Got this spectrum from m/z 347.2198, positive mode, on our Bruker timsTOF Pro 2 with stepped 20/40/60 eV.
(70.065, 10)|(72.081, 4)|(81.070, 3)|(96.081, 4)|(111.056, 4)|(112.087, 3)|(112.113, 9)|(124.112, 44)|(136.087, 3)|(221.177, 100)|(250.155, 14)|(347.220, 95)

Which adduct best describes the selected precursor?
[M+H]+
Suggest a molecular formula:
C17H26N6O2
For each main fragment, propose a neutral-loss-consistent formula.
250.155 C13H20N3O2+, 221.177 C12H21N4+, 124.112 C8H14N+
Predicted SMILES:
Cc1nc(C)n(CC2CCCN(C(C)C(=O)Nc3cc(C)on3)C2)n1
